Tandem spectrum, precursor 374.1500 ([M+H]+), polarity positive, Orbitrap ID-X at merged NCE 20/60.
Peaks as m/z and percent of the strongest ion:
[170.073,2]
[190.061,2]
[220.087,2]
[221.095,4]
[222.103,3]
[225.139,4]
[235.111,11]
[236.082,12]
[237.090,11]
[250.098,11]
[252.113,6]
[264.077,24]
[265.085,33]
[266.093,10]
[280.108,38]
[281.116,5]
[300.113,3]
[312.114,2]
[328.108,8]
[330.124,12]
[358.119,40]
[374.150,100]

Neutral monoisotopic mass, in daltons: 373.1426. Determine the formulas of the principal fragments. 358.119 C21H16N3O3+, 280.108 C16H14N3O2+, 264.077 C15H10N3O2+. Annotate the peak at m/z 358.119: C21H16N3O3+. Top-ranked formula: C22H19N3O3. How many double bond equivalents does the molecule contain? 15. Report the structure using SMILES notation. COc1cc2ncnc(Nc3ccc(Oc4ccccc4)cc3)c2cc1OC.
